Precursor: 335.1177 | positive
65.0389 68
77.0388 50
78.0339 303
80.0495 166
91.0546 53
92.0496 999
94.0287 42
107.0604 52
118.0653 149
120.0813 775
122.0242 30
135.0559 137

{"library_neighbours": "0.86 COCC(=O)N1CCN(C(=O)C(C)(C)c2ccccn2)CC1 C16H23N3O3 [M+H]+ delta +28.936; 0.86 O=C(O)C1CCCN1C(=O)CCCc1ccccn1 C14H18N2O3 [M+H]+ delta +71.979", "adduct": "[M+H]+", "formula": "C15H18N4O3S", "smiles": "CCC(NC(=O)c1ccc(S(=O)(=O)NC)nc1)c1ccccn1", "name": "6-(methylsulfamoyl)-N-[(1R)-1-(pyridin-2-yl)propyl]pyridine-3-carboxamide", "instrument": "Bruker timsTOF Pro 2", "collision_energy": "60 eV", "ccs": "184.8"}
